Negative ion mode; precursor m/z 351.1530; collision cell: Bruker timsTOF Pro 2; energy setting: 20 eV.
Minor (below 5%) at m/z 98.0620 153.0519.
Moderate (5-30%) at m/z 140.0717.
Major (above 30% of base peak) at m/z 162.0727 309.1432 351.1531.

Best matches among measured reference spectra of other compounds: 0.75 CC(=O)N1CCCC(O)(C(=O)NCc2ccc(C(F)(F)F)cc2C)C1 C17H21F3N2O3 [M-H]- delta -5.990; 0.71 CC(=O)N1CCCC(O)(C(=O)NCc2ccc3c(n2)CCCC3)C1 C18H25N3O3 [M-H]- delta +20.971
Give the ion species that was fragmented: [M-H]-
Chemical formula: C18H22F2N2O3
Assigned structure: CC(=O)N1CCCC(O)(C(=O)NCC2(c3ccc(F)cc3F)CC2)C1
